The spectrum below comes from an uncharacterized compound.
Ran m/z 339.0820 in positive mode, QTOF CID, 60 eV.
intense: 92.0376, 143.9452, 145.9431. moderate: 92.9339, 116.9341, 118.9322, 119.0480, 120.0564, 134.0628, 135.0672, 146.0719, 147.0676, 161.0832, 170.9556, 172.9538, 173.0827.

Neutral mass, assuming [M+H]+: 339.0820 - 1.0073 = 338.0747 Da.
The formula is C14H19BrN4O (+1.5 ppm, RDBE 7).
Explained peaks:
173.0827 C9H9N4+, loss of C5H11BrO
161.0832 C8H9N4+, loss of C6H11BrO
147.0676 C7H7N4+, loss of C7H13BrO
120.0564 C6H6N3+, loss of C8H14BrNO
Fragmentation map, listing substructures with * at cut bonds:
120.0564 *c1ccc2nnc(*)n2c1
Top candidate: 1-{6-bromo-[1,2,4]triazolo[4,3-a]pyridin-3-yl}-4-(methoxymethyl)-4-methylpiperidine, C14H19BrN4O, SMILES C1CN(c2nnc3ccc(Br)cn23)CCC1(C)COC
